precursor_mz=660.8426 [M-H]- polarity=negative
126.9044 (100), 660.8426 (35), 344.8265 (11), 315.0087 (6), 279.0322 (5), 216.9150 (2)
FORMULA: C22H14Cl2I2N2O2
FRAGMENTS: 344.8265 C6H3I2O-; 315.0087 C16H9Cl2N2O-; 279.0322 C16H8ClN2O-; 126.9044 I-
DIAGNOSTIC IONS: 126.9044 = iodide
SMILES: Cc1cc(C(C#N)c2ccc(Cl)cc2)c(Cl)cc1NC(=O)c1cc(I)cc(I)c1O
NAME: Closantel
INSTRUMENT: Orbitrap ID-X
COLLISION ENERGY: stepped or merged NCE 20/45/60
